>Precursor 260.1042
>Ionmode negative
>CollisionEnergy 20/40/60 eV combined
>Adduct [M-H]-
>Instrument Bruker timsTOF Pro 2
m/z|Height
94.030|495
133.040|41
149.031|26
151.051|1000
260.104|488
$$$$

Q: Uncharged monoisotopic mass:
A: 261.1113
Q: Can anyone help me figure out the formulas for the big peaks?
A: 151.051 C7H7N2O2-, 133.040 C7H5N2O-, 94.030 C5H4NO-
Q: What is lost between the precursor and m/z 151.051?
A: C6H7NO
Q: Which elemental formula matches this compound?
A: C13H15N3O3
Q: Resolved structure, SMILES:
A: Cc1noc(C)c1CN(C)C(=O)c1ccc(O)nc1
Q: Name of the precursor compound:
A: N-[(3,5-dimethyl-1,2-oxazol-4-yl)methyl]-6-hydroxy-N-methylpyridine-3-carboxamide
